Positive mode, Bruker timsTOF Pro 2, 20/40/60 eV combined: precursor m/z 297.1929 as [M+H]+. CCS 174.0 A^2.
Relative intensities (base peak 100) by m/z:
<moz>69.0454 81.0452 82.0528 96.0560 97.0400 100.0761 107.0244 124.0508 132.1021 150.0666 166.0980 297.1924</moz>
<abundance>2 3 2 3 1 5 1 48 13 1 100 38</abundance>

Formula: C14H24N4O3
Groups: methoxy; urea; morpholine; pyrazole
Name: 3-(methoxymethyl)-N-[1-methyl-3-(propan-2-yl)-1H-pyrazol-4-yl]morpholine-4-carboxamide
Smiles: COCC1COCCN1C(=O)Nc1cn(C)nc1C(C)C
